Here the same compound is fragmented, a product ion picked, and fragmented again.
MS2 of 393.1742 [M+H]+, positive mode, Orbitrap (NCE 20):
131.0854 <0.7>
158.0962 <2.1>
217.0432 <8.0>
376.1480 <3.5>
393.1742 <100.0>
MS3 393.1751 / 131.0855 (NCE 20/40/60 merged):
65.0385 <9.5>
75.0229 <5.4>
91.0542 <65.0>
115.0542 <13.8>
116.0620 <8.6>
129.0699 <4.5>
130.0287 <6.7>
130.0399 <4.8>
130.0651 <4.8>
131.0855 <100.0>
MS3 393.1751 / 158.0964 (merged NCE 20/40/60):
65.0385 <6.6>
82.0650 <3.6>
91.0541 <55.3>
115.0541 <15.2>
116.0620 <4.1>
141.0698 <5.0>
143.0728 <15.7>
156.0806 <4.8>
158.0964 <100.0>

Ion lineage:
C22H25N4OS+, minus C12H14N4OS gives C10H11+
C22H25N4OS+, minus C11H13N3OS gives C11H12N+
Which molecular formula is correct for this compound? C22H24N4OS
SMILES: C1(c2ccccc2)CN(Cc2csc(-c3ccc(C(N)=O)cc3)n2)CC1CN
